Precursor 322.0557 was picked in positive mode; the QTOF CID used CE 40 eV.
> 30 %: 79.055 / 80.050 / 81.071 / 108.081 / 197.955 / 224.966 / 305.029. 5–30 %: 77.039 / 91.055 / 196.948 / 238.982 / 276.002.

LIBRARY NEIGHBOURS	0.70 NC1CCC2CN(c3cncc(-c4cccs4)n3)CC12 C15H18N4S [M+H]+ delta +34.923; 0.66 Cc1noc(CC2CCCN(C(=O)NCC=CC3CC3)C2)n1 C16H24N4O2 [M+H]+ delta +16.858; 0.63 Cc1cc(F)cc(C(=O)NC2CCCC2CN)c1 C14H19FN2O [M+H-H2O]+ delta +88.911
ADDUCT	[M+H]+
FORMULA	C14H16BrN3O
SMILES	c1(Br)ccc2onc(N3CC4CCC(N)C4C3)c2c1
